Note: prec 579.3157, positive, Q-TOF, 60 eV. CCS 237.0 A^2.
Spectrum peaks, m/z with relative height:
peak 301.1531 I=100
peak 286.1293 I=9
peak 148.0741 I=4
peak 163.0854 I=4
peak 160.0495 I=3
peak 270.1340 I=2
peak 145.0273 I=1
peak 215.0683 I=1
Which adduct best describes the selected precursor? [2M+Na]+. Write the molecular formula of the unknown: C15H22N2O3. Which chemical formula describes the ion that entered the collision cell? C30H44N4NaO6+. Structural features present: amide; methoxy; primary amine; benzene ring; pyrrolidine. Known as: 1-[(3R)-3-aminopyrrolidin-1-yl]-3-(2-methoxy-4-methylphenoxy)propan-1-one. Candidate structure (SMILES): COc1cc(C)ccc1OCCC(=O)N1CCC(N)C1.
